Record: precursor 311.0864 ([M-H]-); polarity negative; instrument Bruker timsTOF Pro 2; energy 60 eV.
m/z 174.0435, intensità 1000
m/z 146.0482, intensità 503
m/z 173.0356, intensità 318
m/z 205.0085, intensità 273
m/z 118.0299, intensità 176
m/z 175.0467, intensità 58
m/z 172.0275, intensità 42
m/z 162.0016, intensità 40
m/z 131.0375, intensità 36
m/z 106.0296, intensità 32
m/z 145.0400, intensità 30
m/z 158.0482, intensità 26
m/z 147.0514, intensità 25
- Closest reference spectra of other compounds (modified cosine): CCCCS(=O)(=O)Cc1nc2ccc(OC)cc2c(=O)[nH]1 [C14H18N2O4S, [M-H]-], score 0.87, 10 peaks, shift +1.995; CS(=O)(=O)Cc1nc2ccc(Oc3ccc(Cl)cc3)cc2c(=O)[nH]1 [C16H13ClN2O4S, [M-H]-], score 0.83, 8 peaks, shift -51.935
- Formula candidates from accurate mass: C17H16N2O2S (+1.4 ppm), C12H11F3N6O (-3.1 ppm), C11H18F2N2O4S (-6.0 ppm), C13H16N2O7 (-6.6 ppm), C11H21ClN2O4S (+8.4 ppm); 57 CHNOPSFCl formulas within 10 ppm
- Empirical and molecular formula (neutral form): C17H16N2O2S
- Index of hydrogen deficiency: 11
- Which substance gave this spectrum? 2-[(ethylsulfanyl)methyl]-6-phenoxy-3,4-dihydroquinazolin-4-one
- Structure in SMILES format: CCSCc1nc2ccc(Oc3ccccc3)cc2c(=O)[nH]1
